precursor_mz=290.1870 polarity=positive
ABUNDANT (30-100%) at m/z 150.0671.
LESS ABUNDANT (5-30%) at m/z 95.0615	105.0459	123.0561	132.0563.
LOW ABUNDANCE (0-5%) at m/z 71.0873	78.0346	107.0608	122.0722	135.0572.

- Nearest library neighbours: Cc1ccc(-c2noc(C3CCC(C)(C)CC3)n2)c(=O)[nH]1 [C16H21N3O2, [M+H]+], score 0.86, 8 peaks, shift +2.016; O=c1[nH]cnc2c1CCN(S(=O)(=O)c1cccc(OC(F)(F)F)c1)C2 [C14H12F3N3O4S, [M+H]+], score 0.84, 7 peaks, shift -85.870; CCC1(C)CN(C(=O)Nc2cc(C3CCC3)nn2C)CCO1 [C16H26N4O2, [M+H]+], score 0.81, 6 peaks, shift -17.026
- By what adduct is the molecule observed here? [M+H]+
- Formula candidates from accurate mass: C16H23N3O2 (+2.4 ppm), C14H28NO3P (-3.3 ppm), C11H23F4N3O (+6.9 ppm); 9 CHNOPSFCl formulas within 10 ppm
- Best-fit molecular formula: C16H23N3O2
- Unsaturation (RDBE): 7
- SMILES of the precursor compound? CCCC(CC(C)C)c1nc(-c2ccc(C)[nH]c2=O)no1
- Instrument: Bruker timsTOF Pro 2
- Which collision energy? 40 eV
- Collision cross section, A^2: 174.5
